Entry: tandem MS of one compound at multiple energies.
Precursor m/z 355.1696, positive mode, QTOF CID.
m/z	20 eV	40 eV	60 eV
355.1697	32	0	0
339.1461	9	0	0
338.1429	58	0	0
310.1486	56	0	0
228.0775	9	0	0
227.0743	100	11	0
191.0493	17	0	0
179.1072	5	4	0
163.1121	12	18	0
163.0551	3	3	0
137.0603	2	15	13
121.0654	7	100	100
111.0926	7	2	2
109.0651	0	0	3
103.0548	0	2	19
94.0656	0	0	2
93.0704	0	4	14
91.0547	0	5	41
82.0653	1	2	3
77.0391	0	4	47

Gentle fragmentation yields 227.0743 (C11H15O3S+) as the main ion, while stronger fragmentation makes 121.0654 (C8H9O+) the main ion.
ADDUCT: [M+H]+
FRAGMENTS: 338.1429 C17H24NO4S+; 310.1486 C16H24NO3S+; 227.0743 C11H15O3S+; 163.1121 C11H15O+; 121.0654 C8H9O+; 103.0548 C8H7+; 93.0704 C7H9+; 91.0547 C7H7+
FORMULA: C17H26N2O4S
SMILES: CCCOc1cc(C)c(S(=O)(=O)N2CCC(C(N)=O)CC2)cc1C
